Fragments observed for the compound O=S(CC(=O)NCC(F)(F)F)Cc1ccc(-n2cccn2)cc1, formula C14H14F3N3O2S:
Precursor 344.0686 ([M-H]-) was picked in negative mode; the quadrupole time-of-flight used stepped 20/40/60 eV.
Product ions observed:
         m/z       I(rel)   Annotation
    294.0868           29
    254.0725            5
    206.0713            5
    203.0286           25   C10H7N2OS-
    201.0490           39    C11H9N2S-
    186.9907            3
    140.0327           43    C4H5F3NO-
    120.0272          100    C4H4F2NO-
    103.9954            3      C3F2NO-
    100.0206           18     C4H3FNO-
     93.0161            9     C3H3F2O-
     80.0147           21
     68.9957            5         CF3-
Ion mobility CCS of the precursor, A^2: 177.5
